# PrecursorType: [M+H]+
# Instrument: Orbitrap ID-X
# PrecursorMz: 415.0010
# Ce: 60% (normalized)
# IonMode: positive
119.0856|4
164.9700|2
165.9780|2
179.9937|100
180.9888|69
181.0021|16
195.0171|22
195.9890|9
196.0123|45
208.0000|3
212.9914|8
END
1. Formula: C16H15ClN2O3S3
2. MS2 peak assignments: 196.0123 C8H8N2S2+, 180.9888 C7H5N2S2+, 179.9937 C8H6NS2+
3. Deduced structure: CSc1nc2ccc(S(=O)(=O)NCCOc3ccc(Cl)cc3)cc2s1
